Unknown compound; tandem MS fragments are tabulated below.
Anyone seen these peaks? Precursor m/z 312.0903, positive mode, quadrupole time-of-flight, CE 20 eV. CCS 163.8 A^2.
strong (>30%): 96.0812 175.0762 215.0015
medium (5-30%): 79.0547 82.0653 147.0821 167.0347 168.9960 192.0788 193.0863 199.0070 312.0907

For [M+H]+ the neutral molecule weighs 312.0903 - 1.0073 = 311.0830.
My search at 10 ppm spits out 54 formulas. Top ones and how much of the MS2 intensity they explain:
C14H17NO5S +0.9 ppm, 100%
C8H15F5N3O2P +2.6 ppm, 98%
C8H18N5O4PS +4.2 ppm, 100%
C10H10F5N5O +7.9 ppm, 96%
Coverage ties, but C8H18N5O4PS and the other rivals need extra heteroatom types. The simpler C14H17NO5S is right (+0.9 ppm; RDBE 7).
Working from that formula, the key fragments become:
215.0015 C8H7O5S+, loss of C6H11N
199.0070 C8H7O4S+, loss of C6H11NO
168.9960 C7H5O3S+, loss of C7H13NO2
96.0812 C6H10N+, loss of C8H8O5S
82.0653 C5H8N+, loss of C9H10O5S
79.0547 C6H7+, loss of C8H11NO5S
Fragment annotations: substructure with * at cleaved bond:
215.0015 *S(=O)(=O)c1ccc(C(=O)O)cc1OC
199.0070 *C(=O)c1ccc(S(*)(=O)=O)c(OC)c1
168.9960 *c1ccc(S(*)(=O)=O)c(OC)c1
96.0812 *N(CC=C)C1CC1
Answer: 4-[cyclopropyl(prop-2-en-1-yl)sulfamoyl]-3-methoxybenzoic acid; C14H17NO5S; C=CCN(C1CC1)S(=O)(=O)c1ccc(C(=O)O)cc1OC
